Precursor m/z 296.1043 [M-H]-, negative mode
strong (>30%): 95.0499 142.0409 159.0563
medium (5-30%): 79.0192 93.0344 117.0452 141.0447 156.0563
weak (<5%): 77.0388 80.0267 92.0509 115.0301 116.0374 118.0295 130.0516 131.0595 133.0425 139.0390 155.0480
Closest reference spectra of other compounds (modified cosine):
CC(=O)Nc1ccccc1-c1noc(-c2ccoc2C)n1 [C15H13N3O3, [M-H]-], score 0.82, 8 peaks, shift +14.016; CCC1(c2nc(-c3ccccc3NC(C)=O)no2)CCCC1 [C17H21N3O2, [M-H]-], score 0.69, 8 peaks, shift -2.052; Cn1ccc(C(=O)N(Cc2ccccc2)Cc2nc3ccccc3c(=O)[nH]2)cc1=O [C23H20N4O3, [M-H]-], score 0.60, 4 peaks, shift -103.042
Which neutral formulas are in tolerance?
C16H15N3O3 (+0.8 ppm), C11H16ClN7O (+3.7 ppm), C14H14F3N3O (+9.0 ppm), C11H21F2N3S2 (-9.8 ppm); 33 CHNOPSFCl formulas within 10 ppm
Suggest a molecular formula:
C16H15N3O3
What's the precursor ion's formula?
C16H14N3O3-
Which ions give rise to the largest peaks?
156.0563 C9H6N3-, 142.0409 C8H4N3-, 117.0452 C7H5N2-, 95.0499 C6H7O-, 93.0344 C6H5O-
Propose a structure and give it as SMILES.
CC(=O)Nc1ccccc1-c1noc(-c2cc(C)oc2C)n1
MS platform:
Bruker timsTOF Pro 2
Which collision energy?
60 eV
Collision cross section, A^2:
173.8
